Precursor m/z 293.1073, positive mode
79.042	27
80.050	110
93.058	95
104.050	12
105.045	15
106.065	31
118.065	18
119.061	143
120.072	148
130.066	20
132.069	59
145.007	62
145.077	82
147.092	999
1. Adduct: [M+H]+
2. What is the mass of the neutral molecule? 292.0994
3. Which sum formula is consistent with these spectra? C13H16N4O2S
4. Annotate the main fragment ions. 147.092 C9H11N2+, 145.077 C9H9N2+, 119.061 C7H7N2+, 93.058 C6H7N+, 80.050 C5H6N+
5. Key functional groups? sulfonamide; pyridine; pyrrolidine; pyrazole
6. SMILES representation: Cn1cc(S(=O)(=O)N2CCCC2c2ccncc2)cn1
7. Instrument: Bruker timsTOF Pro 2
8. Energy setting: 40 eV
9. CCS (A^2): 169.5
